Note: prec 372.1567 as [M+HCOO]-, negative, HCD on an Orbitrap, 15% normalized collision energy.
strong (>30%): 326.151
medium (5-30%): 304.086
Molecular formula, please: C18H21N3O3
Identify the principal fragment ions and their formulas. 326.151 C18H20N3O3-
Molecular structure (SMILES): c1c(C(=O)Nc2ccccc2)ccc(=O)n1CCN1CCOCC1
Which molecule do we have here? 1-[2-(MORPHOLIN-4-YL)ETHYL]-6-OXO-N-PHENYL-1,6-DIHYDROPYRIDINE-3-CARBOXAMIDE
